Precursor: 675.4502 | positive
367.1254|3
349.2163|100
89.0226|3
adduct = [2M+Na]+
neutral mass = 326.2318
formula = C16H30N4O3
smiles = CNC(=O)CN1CCC(NC(=O)NC2CCOC(C)(C)C2)CC1
name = 2-(4-{[(2,2-dimethyloxan-4-yl)carbamoyl]amino}piperidin-1-yl)-N-methylacetamide
instrument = Bruker timsTOF Pro 2
collision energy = 40 eV
ccs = 254.0
